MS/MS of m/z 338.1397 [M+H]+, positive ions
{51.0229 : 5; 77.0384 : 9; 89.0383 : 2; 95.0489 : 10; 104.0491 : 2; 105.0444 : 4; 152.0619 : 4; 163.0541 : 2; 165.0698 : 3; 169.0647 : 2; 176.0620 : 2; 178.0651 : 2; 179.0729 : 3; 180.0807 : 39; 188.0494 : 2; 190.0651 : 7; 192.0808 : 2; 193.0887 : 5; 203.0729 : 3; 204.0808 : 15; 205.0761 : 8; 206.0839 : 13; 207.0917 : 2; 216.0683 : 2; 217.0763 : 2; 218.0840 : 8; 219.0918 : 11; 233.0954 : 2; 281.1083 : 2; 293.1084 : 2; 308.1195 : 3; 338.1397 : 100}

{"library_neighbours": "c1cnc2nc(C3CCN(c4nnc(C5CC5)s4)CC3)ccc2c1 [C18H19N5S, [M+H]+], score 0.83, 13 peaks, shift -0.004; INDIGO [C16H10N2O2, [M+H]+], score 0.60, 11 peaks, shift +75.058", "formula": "C21H15N5", "fragments": "219.0918 C15H11N2+; 218.0840 C15H10N2+; 204.0808 C15H10N+; 77.0384 C6H5+", "diagnostic_ions": "77.0384 = phenyl", "smiles": "c1ccc(-c2nn(-c3ccccc3)cc2-n2nnc3ccccc32)cc1", "name": "1-(1,3-diphenyl-1H-pyrazol-4-yl)-1H-1,2,3-benzotriazole", "instrument": "Orbitrap ID-X, MSn scans merged into one pseudo-MS2", "collision_energy": "merged NCE 20/40/60"}
